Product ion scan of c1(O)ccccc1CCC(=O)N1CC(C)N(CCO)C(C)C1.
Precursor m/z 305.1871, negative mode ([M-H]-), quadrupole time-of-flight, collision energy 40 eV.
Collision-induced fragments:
82.067	5	C5H8N-
93.035	6	C6H5O-
103.053	2
119.051	98	C8H7O-
145.030	2	C9H5O2-
147.045	100	C9H7O2-
Collision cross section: 169.1
